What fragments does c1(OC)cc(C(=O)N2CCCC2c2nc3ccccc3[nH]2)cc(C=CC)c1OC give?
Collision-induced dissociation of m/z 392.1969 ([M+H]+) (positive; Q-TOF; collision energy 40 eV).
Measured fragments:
Peak m/z|RA|label
205.087|1000|C12H13O3+
162.068|128|
177.092|72|C11H13O2+
171.092|63|C11H11N2+
146.073|55|C8H8N3+
147.045|54|C9H7O2+
Ion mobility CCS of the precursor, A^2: 206.3
